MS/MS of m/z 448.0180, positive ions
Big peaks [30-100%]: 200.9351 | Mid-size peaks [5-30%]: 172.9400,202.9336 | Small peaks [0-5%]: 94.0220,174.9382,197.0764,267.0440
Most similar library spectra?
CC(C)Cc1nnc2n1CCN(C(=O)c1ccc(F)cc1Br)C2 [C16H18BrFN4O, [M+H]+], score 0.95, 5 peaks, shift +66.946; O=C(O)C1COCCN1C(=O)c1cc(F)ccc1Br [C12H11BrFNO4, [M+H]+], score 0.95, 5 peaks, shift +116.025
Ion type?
[M+H]+
Assigned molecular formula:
C18H14BrF4NO3
Can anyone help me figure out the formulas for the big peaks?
200.9351 C7H3BrFO+; 172.9400 C6H3BrF+
Groups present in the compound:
amide, benzene ring, morpholine, trifluoromethyl, aryl fluoride, aryl bromide
Compound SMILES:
O=C(c1c(F)cccc1Br)N1CCOC(c2cccc(OC(F)(F)F)c2)C1
MS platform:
Bruker timsTOF Pro 2
CE:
60 eV
CCS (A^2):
187.8
